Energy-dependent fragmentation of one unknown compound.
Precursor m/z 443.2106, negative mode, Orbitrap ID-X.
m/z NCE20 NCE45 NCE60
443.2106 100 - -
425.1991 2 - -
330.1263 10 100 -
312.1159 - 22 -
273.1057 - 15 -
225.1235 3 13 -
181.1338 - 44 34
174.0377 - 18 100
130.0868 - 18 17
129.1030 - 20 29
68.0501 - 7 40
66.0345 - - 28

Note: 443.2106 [C23H31N4O3S-] is the top peak at low CE, replaced by 174.0377 [C10H8NS-] once the energy is high.
- Adduct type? [M-H]-
- Fragment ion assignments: 273.1057 C15H17N2OS-; 225.1235 C11H17N2O3-; 181.1338 C10H17N2O-; 174.0377 C10H8NS-; 130.0868 C6H12NO2-; 129.1030 C6H13N2O-; 68.0501 C4H6N-; 66.0345 C4H4N-
- What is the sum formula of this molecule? C23H32N4O3S
- Any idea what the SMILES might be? Cc1ncsc1-c1ccc(C(C)NC(=O)C2CC(O)CN2C(=O)C(N)C(C)(C)C)cc1
- Exam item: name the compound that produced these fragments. E3 ligase Ligand 1A
